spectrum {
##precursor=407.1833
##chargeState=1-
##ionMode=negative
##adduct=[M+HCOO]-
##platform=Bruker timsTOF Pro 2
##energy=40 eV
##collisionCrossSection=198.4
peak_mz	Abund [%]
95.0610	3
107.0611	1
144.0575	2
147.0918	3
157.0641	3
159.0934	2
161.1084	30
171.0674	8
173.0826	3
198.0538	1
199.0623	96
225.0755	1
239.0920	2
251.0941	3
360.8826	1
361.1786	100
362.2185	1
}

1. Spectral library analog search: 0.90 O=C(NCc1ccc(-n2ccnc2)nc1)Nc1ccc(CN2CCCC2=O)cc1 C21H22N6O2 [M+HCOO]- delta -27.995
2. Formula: C20H22N6O
3. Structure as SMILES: Cn1nccc1C12CCC(C1)C2C(=O)NCc1cccc(-c2nnc[nH]2)c1
